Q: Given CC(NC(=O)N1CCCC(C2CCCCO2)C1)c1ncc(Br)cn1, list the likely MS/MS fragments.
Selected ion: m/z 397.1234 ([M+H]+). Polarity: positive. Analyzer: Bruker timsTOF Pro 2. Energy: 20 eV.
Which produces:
BIG PEAKS (over 30%): 397.123,227.976,196.133,170.154
MID-SIZE PEAKS (5 to 30%): 152.144,151.112
SMALL PEAKS (up to 5%): 168.138,110.096
CCS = 273.6
